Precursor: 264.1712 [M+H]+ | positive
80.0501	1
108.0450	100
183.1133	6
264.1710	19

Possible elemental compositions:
C14H21N3O2 (+2.1 ppm), C11H22FN3O3 (-2.3 ppm), C12H26NO3P (-4.2 ppm); 7 CHNOPSFCl formulas within 10 ppm
Molecular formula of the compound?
C14H21N3O2
Elemental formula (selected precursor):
C14H22N3O2+
Key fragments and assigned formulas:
183.1133 C9H15N2O2+; 108.0450 C6H6NO+
What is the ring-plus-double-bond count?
6
Groups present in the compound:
amide; tertiary amine; piperazine
Top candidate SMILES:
c1ccc(C(=O)N2CCN(C3CCOC3)CC2)n1C
Which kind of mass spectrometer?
Bruker timsTOF Pro 2
CE:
20 eV
CCS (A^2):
163.2
